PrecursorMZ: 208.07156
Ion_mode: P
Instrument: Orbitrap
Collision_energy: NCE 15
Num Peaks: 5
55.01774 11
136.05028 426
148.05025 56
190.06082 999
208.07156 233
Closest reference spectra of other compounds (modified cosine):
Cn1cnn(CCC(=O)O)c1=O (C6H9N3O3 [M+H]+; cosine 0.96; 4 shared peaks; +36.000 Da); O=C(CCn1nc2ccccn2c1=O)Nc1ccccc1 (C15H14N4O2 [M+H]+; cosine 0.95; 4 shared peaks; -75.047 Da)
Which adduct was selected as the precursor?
[M+H]+
Which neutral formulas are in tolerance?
C9H9N3O3 (-0.5 ppm), C7H11F2N3S (+0.5 ppm)
What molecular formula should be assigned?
C9H9N3O3
Which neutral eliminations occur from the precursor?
H2O (water) to 190.06082; C2H4O2 (acetic acid) to 148.05025
Count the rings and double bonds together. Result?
7
Give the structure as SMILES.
O=C(O)CCn1nc2ccccn2c1=O
